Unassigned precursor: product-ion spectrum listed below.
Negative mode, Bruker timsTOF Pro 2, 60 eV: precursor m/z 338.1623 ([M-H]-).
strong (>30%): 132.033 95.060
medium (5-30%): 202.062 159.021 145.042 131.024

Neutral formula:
C18H21N5O2
Inferred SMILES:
CCc1nccn1C1CCCN(C(=O)c2ccc3[nH]c(=O)[nH]c3c2)C1
Proper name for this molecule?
5-[3-(2-ethyl-1H-imidazol-1-yl)piperidine-1-carbonyl]-2,3-dihydro-1H-1,3-benzodiazol-2-one
